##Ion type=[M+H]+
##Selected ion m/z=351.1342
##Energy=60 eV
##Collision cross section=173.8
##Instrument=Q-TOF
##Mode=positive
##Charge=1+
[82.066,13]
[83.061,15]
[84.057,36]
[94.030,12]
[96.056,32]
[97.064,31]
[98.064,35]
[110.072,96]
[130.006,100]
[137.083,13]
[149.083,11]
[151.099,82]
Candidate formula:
C15H19ClN6O2
Proposed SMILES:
Cc1nnc2n1CC(C(=O)NCCOc1cncc(Cl)c1)N(C)C2
